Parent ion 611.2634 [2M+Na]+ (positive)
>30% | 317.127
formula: C18H18N2O2
fragments: 317.127 C18H18N2NaO2+
instrument: Bruker timsTOF Pro 2
collision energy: 20 eV
ccs: 229.6
